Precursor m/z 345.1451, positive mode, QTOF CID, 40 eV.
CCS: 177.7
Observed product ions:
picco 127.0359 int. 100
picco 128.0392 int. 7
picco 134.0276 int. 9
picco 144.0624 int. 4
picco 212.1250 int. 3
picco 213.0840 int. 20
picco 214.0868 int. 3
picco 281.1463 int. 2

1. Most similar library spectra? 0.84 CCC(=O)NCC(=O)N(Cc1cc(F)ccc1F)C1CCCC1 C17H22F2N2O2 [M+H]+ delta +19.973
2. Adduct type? [M+H]+
3. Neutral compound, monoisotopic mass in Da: 344.1370
4. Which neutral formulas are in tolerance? C19H16N6O (-2.1 ppm), C16H22F2N2O2S (+2.4 ppm), C16H25O6P (-3.1 ppm); 70 CHNOPSFCl formulas within 10 ppm
5. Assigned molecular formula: C16H22F2N2O2S
6. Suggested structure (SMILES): S(C)(=O)CCNC(=O)N(Cc1cc(F)ccc1F)C1CCCC1
7. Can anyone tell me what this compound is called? 1-cyclopentyl-1-[(2,5-difluorophenyl)methyl]-3-(2-methanesulfinylethyl)urea
